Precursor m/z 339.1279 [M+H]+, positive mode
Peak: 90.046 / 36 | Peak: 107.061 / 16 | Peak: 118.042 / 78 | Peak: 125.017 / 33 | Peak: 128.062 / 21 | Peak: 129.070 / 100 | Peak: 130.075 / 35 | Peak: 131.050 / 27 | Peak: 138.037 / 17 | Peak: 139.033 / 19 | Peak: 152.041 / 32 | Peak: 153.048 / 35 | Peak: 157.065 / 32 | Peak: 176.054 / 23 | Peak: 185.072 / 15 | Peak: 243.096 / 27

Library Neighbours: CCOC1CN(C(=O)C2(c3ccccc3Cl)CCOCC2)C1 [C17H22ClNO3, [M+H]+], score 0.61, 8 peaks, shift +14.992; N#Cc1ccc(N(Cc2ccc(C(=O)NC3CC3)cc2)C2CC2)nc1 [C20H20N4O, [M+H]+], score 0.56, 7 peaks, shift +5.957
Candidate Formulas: C18H18N4OS (+1.5 ppm), C15H24F2O2S2 (+6.0 ppm), C9H21F3N4O4S (-8.7 ppm); 72 CHNOPSFCl formulas within 10 ppm
Formula: C18H18N4OS
Fragments: 243.096 C14H15N2S+; 157.065 C11H9O+; 153.048 C7H9N2S+; 152.041 C7H8N2S+; 139.033 C6H7N2S+; 138.037 C7H8NS+; 125.017 C5H5N2S+; 90.046 C7H6+
Name: N-cyclopropyl-4-[(1H-imidazol-1-yl)methyl]-N-(4-methyl-1,3-thiazol-2-yl)benzamide
Smiles: Cc1csc(N(C(=O)c2ccc(Cn3ccnc3)cc2)C2CC2)n1
Instrument: Bruker timsTOF Pro 2
Collision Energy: 40 eV
Ccs: 188.8
